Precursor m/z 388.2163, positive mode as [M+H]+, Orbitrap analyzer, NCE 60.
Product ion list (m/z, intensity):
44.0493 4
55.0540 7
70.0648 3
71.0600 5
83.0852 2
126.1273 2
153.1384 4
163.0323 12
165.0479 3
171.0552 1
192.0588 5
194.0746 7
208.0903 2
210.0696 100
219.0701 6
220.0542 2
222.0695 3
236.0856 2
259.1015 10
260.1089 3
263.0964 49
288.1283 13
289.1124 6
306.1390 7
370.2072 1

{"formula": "C20H29N5OS", "groups": "amide; tertiary amine; aniline nitrogen; piperazine; thiophene; pyrimidine", "smiles": "Cc1scc2nc(C(=O)N3CCN(C4CCCCC4)CC3)nc(N(C)C)c12", "name": "2-(4-CYCLOHEXYLPIPERAZINE-1-CARBONYL)-N,N,5-TRIMETHYLTHIENO[3,4-D]PYRIMIDIN-4-AMINE"}
